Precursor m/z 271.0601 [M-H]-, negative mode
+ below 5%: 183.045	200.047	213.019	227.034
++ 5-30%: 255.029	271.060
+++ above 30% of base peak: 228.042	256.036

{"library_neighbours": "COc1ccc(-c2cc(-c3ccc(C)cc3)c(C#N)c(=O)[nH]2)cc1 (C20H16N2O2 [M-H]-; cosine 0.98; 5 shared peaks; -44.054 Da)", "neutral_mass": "272.0685", "candidate_formulas": "C7H16N2O7S (-1.6 ppm), C13H14F2O2S (-3.2 ppm), C15H12O5 (-4.0 ppm); 18 CHNOPSFCl formulas within 5 ppm", "formula": "C15H12O5", "fragments": "256.036 C14H8O5-, 255.029 C14H7O5-, 228.042 C13H8O4-, 227.034 C13H7O4-", "name": "Alternariol monomethyl ether", "smiles": "COc1cc(O)c2c(=O)oc3cc(O)cc(C)c3c2c1", "instrument": "Orbitrap ID-X", "collision_energy": "NCE 45"}
